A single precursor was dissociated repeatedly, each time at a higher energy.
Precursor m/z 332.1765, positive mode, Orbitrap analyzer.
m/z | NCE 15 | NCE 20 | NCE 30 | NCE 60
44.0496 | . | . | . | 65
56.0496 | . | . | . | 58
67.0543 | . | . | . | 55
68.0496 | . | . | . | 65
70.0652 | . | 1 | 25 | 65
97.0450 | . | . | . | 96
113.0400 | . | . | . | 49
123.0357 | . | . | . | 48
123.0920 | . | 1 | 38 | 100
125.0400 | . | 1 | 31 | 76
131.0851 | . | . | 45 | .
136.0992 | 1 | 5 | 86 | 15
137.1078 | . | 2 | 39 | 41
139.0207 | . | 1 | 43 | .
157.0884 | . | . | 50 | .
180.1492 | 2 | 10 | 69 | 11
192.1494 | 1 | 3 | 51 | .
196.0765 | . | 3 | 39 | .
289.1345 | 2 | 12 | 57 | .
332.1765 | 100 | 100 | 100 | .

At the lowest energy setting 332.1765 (C18H23FN3O2+) is the base peak; at the highest, 123.0920 (C7H11N2+) is.
1. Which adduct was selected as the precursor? [M+H]+
2. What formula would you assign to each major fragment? 289.1345 C16H18FN2O2+, 196.0765 C10H11FNO2+, 192.1494 C11H18N3+, 180.1492 C10H18N3+, 157.0884 C11H11N+, 137.1078 C8H13N2+, 136.0992 C8H12N2+, 125.0400 C7H6FO+
3. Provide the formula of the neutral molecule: C18H22FN3O2
4. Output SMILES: N#CC1CCC(N2CCN(C(=O)COc3ccc(F)cc3)CC2)C1
